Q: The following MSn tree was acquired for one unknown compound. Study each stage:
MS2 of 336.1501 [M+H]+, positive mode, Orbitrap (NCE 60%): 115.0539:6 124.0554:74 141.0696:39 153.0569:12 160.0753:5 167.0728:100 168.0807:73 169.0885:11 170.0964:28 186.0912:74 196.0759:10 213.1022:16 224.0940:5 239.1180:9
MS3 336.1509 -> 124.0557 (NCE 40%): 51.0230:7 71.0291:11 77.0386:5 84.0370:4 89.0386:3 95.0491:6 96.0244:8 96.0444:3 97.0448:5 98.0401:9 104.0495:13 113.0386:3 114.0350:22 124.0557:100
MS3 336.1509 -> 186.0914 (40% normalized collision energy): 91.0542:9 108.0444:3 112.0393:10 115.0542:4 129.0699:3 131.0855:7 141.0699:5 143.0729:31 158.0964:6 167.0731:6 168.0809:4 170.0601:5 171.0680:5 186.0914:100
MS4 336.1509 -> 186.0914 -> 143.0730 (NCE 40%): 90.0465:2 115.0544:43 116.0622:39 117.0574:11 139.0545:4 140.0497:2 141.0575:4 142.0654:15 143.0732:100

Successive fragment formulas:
C20H19FN3O+ -(C13H12N2O)-> C7H7FN+
- Molecular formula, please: C20H18FN3O
- Which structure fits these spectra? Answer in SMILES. Cc1cccc(-c2cncc(C(=O)NC(C)c3ncccc3F)c2)c1
